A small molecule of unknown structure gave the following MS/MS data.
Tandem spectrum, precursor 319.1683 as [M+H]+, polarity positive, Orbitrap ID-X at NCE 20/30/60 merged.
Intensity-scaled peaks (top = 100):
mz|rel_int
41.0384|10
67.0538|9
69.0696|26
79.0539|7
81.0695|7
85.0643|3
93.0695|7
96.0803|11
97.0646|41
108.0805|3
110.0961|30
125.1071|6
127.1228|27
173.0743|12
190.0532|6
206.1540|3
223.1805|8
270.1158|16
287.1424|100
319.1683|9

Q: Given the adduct [M+H]+, what is the neutral mass? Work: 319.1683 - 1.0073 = 318.1610 Da.
Of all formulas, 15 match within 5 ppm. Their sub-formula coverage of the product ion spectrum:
C14H26N2O4S -1.0 ppm, 100%
C13H24FN4O2P -3.4 ppm, 95%
C14H24ClFN4O -3.9 ppm, 90%
C14H26N2O4S accounts for m/z 173.0743 as C7H13N2OS+, something the runner-up C13H24FN4O2P cannot do.
Selected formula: C14H26N2O4S (error -1.0 ppm, RDBE 3).
Product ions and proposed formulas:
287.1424 C13H23N2O3S+, loss of methanol (CH4O)
270.1158 C13H20NO3S+, loss of CH7NO
173.0743 C7H13N2OS+, loss of C7H14O3
127.1228 C7H15N2+, loss of C7H12O4S
110.0961 C7H12N+, loss of C7H15NO4S
97.0646 C6H9O+, loss of C8H18N2O3S
96.0803 C6H10N+, loss of C8H17NO4S
69.0696 C5H9+, loss of C9H18N2O4S
41.0384 C3H5+, loss of C11H22N2O4S
Fragment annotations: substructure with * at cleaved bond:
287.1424 *C1(CS(=O)(=O)N2CC3CCCC3(N)C2)CCOCC1
270.1158 *C1(CS(=O)(=O)N2CC3CCCC3(*)C2)CCOCC1
127.1228 *N1CC2CCCC2(N)C1
97.0646 *CC1(*)CCOCC1
Correct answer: COC1(CS(=O)(=O)N2CC3CCCC3(N)C2)CCOCC1 with formula C14H26N2O4S
